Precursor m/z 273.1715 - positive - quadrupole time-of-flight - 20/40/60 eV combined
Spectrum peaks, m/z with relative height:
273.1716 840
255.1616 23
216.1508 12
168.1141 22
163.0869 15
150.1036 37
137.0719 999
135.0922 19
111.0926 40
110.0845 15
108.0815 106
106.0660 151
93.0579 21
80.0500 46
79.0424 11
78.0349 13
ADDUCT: [M+H]+
PRECURSOR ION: C15H21N4O+
FRAGMENTS: 137.0719 C7H9N2O+, 108.0815 C7H10N+, 106.0660 C7H8N+
FORMULA: C15H20N4O
RDBE: 8
GROUPS: amide, pyridine, pyrazole
SMILES: Cc1nn(C)c(C)c1C(=O)N(C)C(C)c1cccnc1
